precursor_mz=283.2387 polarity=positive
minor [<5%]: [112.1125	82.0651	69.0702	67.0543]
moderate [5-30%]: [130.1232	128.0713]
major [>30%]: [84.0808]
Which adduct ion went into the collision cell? [M+H]+. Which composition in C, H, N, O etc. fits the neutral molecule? C16H30N2O2. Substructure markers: 84.0808 = tetrahydropyridinium (piperidine type). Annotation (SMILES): CCOC1CCCN(C(=O)NCC2CCCC(C)C2)C1. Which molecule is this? 3-ethoxy-N-[(3-methylcyclohexyl)methyl]piperidine-1-carboxamide. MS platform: Bruker timsTOF Pro 2. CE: 40 eV. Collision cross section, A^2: 171.9.
